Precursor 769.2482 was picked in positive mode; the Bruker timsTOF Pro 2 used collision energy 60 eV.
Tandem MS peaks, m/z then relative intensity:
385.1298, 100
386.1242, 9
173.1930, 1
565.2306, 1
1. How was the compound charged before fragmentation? [2M+H]+
2. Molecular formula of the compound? C22H16N4O3
3. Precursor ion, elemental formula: C44H33N8O6+
4. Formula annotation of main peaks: 385.1298 C22H17N4O3+
